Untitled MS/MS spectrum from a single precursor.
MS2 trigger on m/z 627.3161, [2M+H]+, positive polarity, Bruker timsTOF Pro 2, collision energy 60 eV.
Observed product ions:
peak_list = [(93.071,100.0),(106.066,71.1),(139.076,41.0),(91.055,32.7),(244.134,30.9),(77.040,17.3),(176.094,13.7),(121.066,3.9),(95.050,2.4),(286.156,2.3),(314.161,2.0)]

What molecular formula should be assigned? C16H19N5O2. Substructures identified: amide, benzene ring. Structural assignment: O=C(Nc1ccc(Cc2nnn[nH]2)cc1)C1CC12CCOCC2.
